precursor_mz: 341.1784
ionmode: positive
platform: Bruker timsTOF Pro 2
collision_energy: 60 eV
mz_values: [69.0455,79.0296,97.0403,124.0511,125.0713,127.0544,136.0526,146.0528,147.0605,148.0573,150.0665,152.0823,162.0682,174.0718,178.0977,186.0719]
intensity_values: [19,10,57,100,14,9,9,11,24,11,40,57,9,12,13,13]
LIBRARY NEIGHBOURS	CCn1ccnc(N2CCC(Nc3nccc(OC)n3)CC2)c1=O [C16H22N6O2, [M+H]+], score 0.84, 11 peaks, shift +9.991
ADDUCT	[M+H]+
FORMULA	C19H21FN4O
FRAGMENTS	152.0823 C7H10N3O+, 150.0665 C7H8N3O+, 147.0605 C10H8F+, 124.0511 C5H6N3O+, 97.0403 C4H5N2O+
RDBE	11
SMILES	CCn1ccnc(N2CCC(c3c[nH]c4cc(F)ccc34)CC2)c1=O
